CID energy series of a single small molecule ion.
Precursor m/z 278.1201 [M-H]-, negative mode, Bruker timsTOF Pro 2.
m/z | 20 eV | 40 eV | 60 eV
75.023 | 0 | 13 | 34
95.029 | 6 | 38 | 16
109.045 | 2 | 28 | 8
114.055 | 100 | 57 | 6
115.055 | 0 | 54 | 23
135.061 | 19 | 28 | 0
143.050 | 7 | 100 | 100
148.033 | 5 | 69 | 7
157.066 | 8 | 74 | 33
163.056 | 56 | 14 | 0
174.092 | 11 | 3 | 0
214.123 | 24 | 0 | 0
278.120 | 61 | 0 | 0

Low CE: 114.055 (C5H8NO2-) most intense. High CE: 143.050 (C10H7O-) most intense.
{"formula": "C15H18FNO3", "smiles": "CC(Cc1ccccc1F)C(=O)N(CC(=O)O)C1CC1"}
